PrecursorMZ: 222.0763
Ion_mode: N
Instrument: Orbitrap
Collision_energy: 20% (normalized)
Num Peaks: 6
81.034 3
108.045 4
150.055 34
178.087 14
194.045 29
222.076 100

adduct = [M-H]-
precursor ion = C11H12NO4-
neutral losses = C2H4 (ethylene) to 194.045, CO2 (carbon dioxide) to 178.087
formula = C11H13NO4
rdbe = 6
smiles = Cc1occc1C(=O)NC1(C(=O)O)CCC1
